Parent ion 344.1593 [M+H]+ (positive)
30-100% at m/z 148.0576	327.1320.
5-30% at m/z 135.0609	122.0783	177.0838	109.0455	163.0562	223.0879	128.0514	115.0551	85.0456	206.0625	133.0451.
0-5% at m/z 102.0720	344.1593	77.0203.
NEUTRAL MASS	343.1508
CANDIDATE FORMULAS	C13H21F4N3O3 (+0.3 ppm), C16H20F3N3O2 (+3.7 ppm), C11H21ClF3N7 (+6.2 ppm), C15H22FN3O5 (-6.8 ppm); 49 CHNOPSFCl formulas within 10 ppm
FORMULA	C16H20F3N3O2
RDBE	7
NAME	3-[(4,4-difluoropiperidine-1-carbonyl)amino]-2-[(4-fluorophenyl)methyl]propanamide
SMILES	NC(=O)C(CNC(=O)N1CCC(F)(F)CC1)Cc1ccc(F)cc1
INSTRUMENT	Bruker timsTOF Pro 2
COLLISION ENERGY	stepped 20/40/60 eV
CCS	179.1
